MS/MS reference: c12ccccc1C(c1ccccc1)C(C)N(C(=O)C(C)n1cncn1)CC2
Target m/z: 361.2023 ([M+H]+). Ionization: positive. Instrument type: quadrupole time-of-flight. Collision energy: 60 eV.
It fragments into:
strong (>30%): 220.112 [C16H14N+] 204.094 [C16H12+] 130.066 [C9H8N+] 91.055 [C7H7+]
medium (5-30%): 221.121 [C16H15N+] 206.097 [C15H12N+] 128.063 [C10H8+] 115.055 [C9H7+]
